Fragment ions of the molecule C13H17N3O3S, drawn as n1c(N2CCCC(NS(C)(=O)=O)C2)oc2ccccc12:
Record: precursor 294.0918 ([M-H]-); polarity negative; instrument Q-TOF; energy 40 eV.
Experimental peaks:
[63.9625,4], [78.9720,9],
[93.9973,27], [94.0022,4],
[118.0299,6], [132.0326,100],
[133.0429,9], [216.1147,70]
CCS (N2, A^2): 172.8
